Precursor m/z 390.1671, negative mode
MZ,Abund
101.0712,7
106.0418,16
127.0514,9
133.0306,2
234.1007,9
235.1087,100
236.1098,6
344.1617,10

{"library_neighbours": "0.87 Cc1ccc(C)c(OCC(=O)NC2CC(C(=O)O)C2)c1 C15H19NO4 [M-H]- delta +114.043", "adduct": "[M+HCOO]-", "formula": "C18H23N3O4", "precursor_ion": "C19H24N3O6-", "neutral_losses": "CH2O2 (formic acid from the adduct) to 344.1617", "smiles": "CCNC(=O)CNC(=O)Cc1ccc(OCc2c(C)noc2C)cc1", "instrument": "Bruker timsTOF Pro 2", "collision_energy": "stepped 20/40/60 eV", "ccs": "273.1"}
